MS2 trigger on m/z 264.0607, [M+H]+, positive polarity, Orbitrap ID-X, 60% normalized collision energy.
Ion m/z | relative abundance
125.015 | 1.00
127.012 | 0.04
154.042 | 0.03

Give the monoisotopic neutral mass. 263.0535
Possible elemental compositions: C14H14ClNS (-0.5 ppm), C7H5F4N7 (-3.2 ppm), C17H7F2N (-4.7 ppm); 13 CHNOPSFCl formulas within 5 ppm
Top-ranked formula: C14H14ClNS
Which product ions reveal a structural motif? 125.015 = chlorobenzyl
Structure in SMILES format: Clc1ccccc1CN1CCc2sccc2C1
What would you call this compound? ticlopidine
